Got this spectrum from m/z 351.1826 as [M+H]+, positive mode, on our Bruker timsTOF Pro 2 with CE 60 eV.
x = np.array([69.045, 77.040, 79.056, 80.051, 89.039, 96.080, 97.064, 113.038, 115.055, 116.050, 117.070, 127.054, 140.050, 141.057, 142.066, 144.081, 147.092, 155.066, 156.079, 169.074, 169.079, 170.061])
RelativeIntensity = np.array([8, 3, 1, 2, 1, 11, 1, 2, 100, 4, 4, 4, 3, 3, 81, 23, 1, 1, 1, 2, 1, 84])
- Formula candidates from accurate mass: C19H27ClN2O2 (-2.2 ppm), C20H22N4O2 (+3.0 ppm), C18H32Cl2O2 (-7.5 ppm); 45 CHNOPSFCl formulas within 10 ppm
- Neutral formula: C20H22N4O2
- Ring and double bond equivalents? 12
- Predicted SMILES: O=C(NC1CC(Cn2ccnc2)CC1O)c1c[nH]cc1-c1ccccc1
